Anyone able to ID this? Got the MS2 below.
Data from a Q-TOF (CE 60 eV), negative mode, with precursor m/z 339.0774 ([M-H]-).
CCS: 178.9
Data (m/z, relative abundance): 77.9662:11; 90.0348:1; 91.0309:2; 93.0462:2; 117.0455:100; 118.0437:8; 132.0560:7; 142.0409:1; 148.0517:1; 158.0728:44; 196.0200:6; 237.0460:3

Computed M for [M-H]-: 339.0774 + 1.0073 = 340.0847
Formula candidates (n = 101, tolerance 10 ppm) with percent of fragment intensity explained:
C12H14FN6O3P -0.7 ppm, 100%
C13H16N4O5S +1.6 ppm, 100%
C11H18FN2O7P +3.3 ppm, 97%
C11H21N2O6PS -3.3 ppm, 100%
Equal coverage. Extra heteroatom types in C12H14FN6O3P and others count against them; C13H16N4O5S stands (+1.6 ppm, RDBE 8).
Fragment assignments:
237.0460 C9H9N4O2S-, loss of C4H6O3
196.0200 C7H6N3O2S-, loss of C6H9NO3
158.0728 C9H8N3-, loss of C4H7NO5S
118.0437 C3H8N3S-, loss of C10H7NO5
77.9662 NO2S-, loss of C13H15N3O3
Bond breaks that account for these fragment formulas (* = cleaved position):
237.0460 *NS(=O)(=O)c1cnn(-c2ccccn2)c1C
158.0728 *c1cnn(-c2ccccn2)c1C
77.9662 *NS(*)(=O)=O
In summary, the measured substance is Cc1c(S(=O)(=O)NC(CCO)C(=O)O)cnn1-c1ccccn1, of composition C13H16N4O5S.
